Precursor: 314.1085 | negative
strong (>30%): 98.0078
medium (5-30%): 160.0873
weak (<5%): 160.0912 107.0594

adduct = [M-H]-
formula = C15H17N5OS
precursor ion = C15H16N5OS-
smiles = Cc1csc(CNC(=O)c2cc(C)nc3c2c(C)nn3C)n1
name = 1,3,6-trimethyl-N-[(4-methyl-1,3-thiazol-2-yl)methyl]-1H-pyrazolo[3,4-b]pyridine-4-carboxamide
instrument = Bruker timsTOF Pro 2
collision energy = 40 eV
ccs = 180.8
